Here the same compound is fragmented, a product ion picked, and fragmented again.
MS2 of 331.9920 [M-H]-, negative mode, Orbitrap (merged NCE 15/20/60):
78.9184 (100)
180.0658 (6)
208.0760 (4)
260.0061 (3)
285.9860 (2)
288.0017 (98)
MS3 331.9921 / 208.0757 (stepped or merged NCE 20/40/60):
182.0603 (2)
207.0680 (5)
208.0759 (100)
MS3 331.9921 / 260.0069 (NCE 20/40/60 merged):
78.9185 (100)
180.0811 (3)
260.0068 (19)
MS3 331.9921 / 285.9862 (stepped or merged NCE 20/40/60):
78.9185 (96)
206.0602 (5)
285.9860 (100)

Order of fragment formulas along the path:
C15H11BrNO3-, minus CHBrO2 gives C14H10NO-
C15H11BrNO3-, minus C2O3 gives C13H11BrN-
C15H11BrNO3-, minus CH2O2 gives C14H9BrNO-
formula: C15H12BrNO3
smiles: Nc1c(CC(=O)O)cccc1C(=O)c1ccc(Br)cc1
name: Bromfenac
